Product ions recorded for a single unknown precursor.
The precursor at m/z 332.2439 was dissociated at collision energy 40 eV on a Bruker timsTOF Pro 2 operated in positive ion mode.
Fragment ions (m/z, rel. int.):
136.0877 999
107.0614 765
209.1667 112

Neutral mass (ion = [M+H]+): 332.2439 - 1.0073 = 331.2366 Da.
Formula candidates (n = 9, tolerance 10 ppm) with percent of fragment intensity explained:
C18H29N5O -1.8 ppm, 100%
C15H30FN5O2 -5.2 ppm, 100%
C18H34FNOS +6.4 ppm, 53%
C16H34N3O2P -6.8 ppm, 47%
C17H34ClN3O -7.3 ppm, 41%
Rather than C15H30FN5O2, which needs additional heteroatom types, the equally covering C18H29N5O is selected (-1.8 ppm, RDBE 7).
Here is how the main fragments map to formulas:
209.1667 C12H21N2O+, loss of C6H9N3
136.0877 C7H10N3+, loss of C11H20N2O
107.0614 C6H7N2+, loss of C12H23N3O
Which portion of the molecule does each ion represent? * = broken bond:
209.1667 *CN(C)C1CCN(C2CCCCC2)C1=O
136.0877 *Cc1cnn2c1CNCC2
The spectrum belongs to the C18H29N5O compound CN(Cc1cnn2c1CNCC2)C1CCN(C2CCCCC2)C1=O.
